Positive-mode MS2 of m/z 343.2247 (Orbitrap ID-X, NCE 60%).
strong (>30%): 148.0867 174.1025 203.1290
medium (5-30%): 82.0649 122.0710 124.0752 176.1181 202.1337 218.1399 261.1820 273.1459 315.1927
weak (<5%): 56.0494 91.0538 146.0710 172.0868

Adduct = [M+H]+
Neutral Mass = 342.2168
Precursor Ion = C18H27N6O+
Formula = C18H26N6O
Smiles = c1(C2CCC2)cc(N2CCN(Cc3nc(C(C)C)no3)CC2)ncn1
